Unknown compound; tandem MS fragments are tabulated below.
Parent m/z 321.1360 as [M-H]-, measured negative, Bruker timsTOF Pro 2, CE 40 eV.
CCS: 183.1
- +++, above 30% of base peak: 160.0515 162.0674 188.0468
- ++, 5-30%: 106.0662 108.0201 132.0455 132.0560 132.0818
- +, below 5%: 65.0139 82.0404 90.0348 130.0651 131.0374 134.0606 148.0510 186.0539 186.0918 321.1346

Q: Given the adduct [M-H]-, what is the neutral mass? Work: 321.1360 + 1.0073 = 322.1433 Da.
Taking C18H18N4O2 from the 40 candidates at 10 ppm (+0.9 ppm error, RDBE 12).
Observed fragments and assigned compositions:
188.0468 C9H6N3O2-, loss of C9H11N
162.0674 C8H8N3O-, loss of C10H9NO
160.0515 C8H6N3O-, loss of C10H11NO
134.0606 C8H8NO-, loss of C10H9N3O
132.0818 C9H10N-, loss of C9H7N3O2
132.0560 C7H6N3-, loss of C11H11NO2
132.0455 C8H6NO-, loss of C10H11N3O
106.0662 C7H8N-, loss of C11H9N3O2
90.0348 C6H4N-, loss of C12H13N3O2
The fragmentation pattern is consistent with Cc1[nH]c2ccnn2c(=O)c1CC(=O)Nc1ccc2c(c1)CCC2, formula C18H18N4O2.
